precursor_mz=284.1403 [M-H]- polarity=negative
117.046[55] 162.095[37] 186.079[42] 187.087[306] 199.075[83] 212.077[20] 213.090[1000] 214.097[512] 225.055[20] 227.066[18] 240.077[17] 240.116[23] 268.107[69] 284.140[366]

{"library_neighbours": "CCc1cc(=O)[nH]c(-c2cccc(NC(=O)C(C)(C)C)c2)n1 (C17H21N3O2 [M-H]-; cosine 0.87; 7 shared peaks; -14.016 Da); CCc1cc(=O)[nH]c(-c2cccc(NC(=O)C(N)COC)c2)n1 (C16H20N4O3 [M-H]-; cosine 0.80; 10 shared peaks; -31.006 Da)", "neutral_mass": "285.1477", "formula": "C16H19N3O2", "precursor_ion": "C16H18N3O2-", "smiles": "CCc1cc(=O)[nH]c(-c2cccc(NC(=O)C(C)C)c2)n1", "instrument": "Bruker timsTOF Pro 2", "collision_energy": "40 eV", "ccs": "194.1"}
